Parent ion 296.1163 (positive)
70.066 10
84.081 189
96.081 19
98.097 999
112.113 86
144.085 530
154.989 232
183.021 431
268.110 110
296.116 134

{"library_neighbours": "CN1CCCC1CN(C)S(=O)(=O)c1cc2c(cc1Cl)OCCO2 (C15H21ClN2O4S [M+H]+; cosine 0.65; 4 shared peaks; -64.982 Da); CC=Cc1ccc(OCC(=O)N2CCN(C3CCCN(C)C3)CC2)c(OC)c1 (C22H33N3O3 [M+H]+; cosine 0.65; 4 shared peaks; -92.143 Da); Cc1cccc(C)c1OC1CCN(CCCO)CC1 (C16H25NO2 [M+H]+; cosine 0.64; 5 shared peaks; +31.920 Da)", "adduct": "[M+H]+", "formula": "C10H16F3N5S", "fragments": "144.085 C7H14NS+, 98.097 C6H12N+, 84.081 C5H10N+", "diagnostic_ions": "84.081 = tetrahydropyridinium (piperidine type)", "smiles": "FC(F)(F)Cn1nnnc1SCCN1CCCCC1", "instrument": "Bruker timsTOF Pro 2", "collision_energy": "20/40/60 eV combined", "ccs": "157.5"}
